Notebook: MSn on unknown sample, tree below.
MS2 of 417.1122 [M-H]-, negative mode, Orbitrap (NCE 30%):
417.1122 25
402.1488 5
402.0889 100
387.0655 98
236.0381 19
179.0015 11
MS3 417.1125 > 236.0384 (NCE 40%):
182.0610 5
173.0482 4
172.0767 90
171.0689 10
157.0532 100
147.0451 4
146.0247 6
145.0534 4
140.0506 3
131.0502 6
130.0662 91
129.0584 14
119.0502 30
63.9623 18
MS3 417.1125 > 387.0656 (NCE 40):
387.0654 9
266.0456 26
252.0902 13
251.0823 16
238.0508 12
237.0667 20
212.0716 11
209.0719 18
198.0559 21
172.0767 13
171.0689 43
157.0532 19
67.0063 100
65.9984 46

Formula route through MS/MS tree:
C20H21N2O6S- -(C9H11NO3)-> C11H10NO3S-
C20H21N2O6S- -(C2H6)-> C18H15N2O6S-
formula	C20H22N2O6S
smiles	COc1cc(NS(=O)(=O)c2ccc(-c3c(C)noc3C)cc2)cc(OC)c1OC
name	4-(3,5-DIMETHYL-1,2-OXAZOL-4-YL)-N-(3,4,5-TRIMETHOXYPHENYL)BENZENE-1-SULFONAMIDE
